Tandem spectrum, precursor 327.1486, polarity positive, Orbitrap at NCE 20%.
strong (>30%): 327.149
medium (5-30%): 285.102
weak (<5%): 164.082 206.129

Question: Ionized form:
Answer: [M+H]+
Question: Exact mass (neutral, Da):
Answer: 326.1413
Question: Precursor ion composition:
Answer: C14H23N4O3S+
Question: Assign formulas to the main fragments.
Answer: 285.102 C11H17N4O3S+
Question: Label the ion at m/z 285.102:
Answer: C11H17N4O3S+
Question: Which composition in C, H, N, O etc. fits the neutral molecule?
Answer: C14H22N4O3S
Question: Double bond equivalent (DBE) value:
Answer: 6
Question: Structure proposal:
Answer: CCCOc1nccnc1N1CCC(NS(=O)(=O)C2CC2)C1
Question: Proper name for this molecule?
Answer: N-[1-(3-PROPOXYPYRAZIN-2-YL)PYRROLIDIN-3-YL]CYCLOPROPANESULFONAMIDE
